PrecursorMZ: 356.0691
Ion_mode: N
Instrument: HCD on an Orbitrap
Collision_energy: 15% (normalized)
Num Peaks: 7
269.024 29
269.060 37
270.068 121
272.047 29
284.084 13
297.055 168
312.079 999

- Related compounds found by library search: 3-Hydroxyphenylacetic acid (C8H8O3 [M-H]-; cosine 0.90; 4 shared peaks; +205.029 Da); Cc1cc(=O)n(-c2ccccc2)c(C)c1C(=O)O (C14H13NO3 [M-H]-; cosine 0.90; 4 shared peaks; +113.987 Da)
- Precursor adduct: [M-H]-
- Formulas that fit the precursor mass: C10H17F5NO5P (-0.2 ppm), C19H16ClNO4 (-1.1 ppm), C10H15ClF3N7S (+3.8 ppm); 58 CHNOPSFCl formulas within 5 ppm
- Formula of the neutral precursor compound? C19H16ClNO4
- Compound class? Organoheterocyclic compounds > Indoles and derivatives > Benzoylindoles
- Natural-product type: Alkaloids > Tryptophan alkaloids > Carboline alkaloids
- Groups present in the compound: carboxylic acid; methoxy; benzene ring; indole; aryl chloride
- Proposed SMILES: COc1ccc2c(c1)c(CC(=O)O)c(C)n2C(=O)c1ccc(Cl)cc1
- Name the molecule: indomethacin
